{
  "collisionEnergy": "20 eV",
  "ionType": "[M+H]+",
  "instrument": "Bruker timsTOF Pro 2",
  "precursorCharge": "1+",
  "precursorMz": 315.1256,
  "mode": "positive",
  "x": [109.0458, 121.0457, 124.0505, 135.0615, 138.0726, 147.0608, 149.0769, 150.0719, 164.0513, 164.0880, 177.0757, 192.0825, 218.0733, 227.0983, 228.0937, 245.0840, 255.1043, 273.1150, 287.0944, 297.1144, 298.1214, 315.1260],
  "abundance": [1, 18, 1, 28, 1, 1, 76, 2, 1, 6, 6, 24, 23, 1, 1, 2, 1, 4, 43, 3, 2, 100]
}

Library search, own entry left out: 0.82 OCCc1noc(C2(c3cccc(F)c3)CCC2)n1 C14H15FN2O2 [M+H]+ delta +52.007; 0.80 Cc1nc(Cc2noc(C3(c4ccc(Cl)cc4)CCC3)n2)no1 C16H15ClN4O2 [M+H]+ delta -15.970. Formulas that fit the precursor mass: C16H15FN4O2 (+1.3 ppm), C8H19FN6O4S (+3.4 ppm), C8H22N6O3S2 (-3.7 ppm), C11H24ClN2O4P (+6.7 ppm), C14H14F4N4 (+9.1 ppm); 47 CHNOPSFCl formulas within 10 ppm. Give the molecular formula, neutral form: C16H15FN4O2. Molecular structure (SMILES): Cc1nc(Cc2noc(C3(c4ccc(F)cc4)CCC3)n2)no1. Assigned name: 5-[1-(4-fluorophenyl)cyclobutyl]-3-[(5-methyl-1,2,4-oxadiazol-3-yl)methyl]-1,2,4-oxadiazole.
